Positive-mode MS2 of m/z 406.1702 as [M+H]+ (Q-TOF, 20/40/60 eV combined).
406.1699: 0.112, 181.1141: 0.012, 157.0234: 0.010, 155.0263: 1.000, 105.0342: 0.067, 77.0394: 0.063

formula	C21H25ClFN3O2
fragments	155.0263 C8H8ClO+
groups	amide, methoxy, secondary amine, aniline nitrogen, benzene ring, piperazine, aryl fluoride
name	3-{[(3-chloro-4-methoxyphenyl)methyl]amino}-1-[4-(4-fluorophenyl)piperazin-1-yl]propan-1-one
smiles	Clc1cc(CNCCC(=O)N2CCN(c3ccc(F)cc3)CC2)ccc1OC
